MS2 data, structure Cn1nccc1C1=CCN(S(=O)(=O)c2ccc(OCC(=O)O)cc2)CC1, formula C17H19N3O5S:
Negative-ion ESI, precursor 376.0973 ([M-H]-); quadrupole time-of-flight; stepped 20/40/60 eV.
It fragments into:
strong (>30%): 318.091
medium (5-30%): 108.021 155.989 93.034 92.026
